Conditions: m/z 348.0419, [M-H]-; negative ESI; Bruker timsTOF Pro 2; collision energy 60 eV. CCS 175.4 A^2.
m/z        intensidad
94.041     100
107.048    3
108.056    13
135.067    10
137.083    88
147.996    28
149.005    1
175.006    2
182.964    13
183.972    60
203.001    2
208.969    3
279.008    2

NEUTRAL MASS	349.0497
FORMULA	C15H13Cl2N5O
FRAGMENTS	183.972 C8H4Cl2N-; 182.964 C8H3Cl2N-; 147.996 C8H3ClN-; 137.083 C6H9N4-; 135.067 C6H7N4-; 108.056 C5H6N3-; 94.041 C4H4N3-
SMILES	O=C(c1[nH]c2ccc(Cl)cc2c1Cl)N1CCC(c2nnc[nH]2)C1
